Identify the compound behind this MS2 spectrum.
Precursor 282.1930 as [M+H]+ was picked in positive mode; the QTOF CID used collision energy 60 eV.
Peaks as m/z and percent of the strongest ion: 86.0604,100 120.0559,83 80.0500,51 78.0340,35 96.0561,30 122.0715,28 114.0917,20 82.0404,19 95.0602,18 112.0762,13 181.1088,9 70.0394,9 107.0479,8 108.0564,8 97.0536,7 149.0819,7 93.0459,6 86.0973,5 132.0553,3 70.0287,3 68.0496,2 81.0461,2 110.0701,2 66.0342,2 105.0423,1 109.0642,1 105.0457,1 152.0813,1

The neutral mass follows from [M+H]+ as 282.1930 - 1.0073 = 281.1857 Da.
Accurate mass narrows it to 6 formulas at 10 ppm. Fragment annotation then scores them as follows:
C13H23N5O2 +2.0 ppm, 99%
C10H24FN5O3 -2.1 ppm, 31%
C11H28N3O3P -3.9 ppm, 33%
Top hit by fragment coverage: C13H23N5O2 [+2.0 ppm, RDBE 5]
Fragment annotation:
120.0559 C6H6N3+, loss of C7H18N2O2
96.0561 C4H6N3+, loss of C9H18N2O2
86.0604 C4H8NO+, loss of C9H16N4O
80.0500 C5H6N+, loss of C8H18N4O2
78.0340 C5H4N+, loss of C8H20N4O2
Substructures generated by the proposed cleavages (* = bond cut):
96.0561 *CC(*)c1ncn[nH]1
86.0604 *C(=O)N(C)CC
Compound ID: N-ethyl-3-[(2S,4R)-4-methoxy-2-(1H-1,2,4-triazol-5-yl)pyrrolidin-1-yl]-N-methylpropanamide; molecular formula C13H23N5O2; SMILES CCN(C)C(=O)CCN1CC(OC)CC1c1ncn[nH]1
